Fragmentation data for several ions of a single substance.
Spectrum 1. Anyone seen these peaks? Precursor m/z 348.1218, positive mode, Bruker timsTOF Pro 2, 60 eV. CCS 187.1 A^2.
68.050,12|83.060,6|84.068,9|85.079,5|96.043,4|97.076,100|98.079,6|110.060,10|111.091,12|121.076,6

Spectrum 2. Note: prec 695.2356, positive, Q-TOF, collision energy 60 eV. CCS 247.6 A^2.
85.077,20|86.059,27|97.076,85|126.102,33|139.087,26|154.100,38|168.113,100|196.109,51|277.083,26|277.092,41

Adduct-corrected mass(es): 347.1145 from 348.1218 as [M+H]+; 347.1142 from 695.2356 as [2M+H]+.
Write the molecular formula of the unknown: C16H18ClN5O2. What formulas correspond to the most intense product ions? from the [2M+H]+ precursor, 168.113 C8H14N3O+; 139.087 C7H11N2O+; 126.102 C6H12N3+; 97.076 C5H9N2+; 86.059 C4H8NO+. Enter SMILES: O=C1CC2(CNC2)N(Cc2nc(-c3cccc(Cl)c3)no2)CCN1.
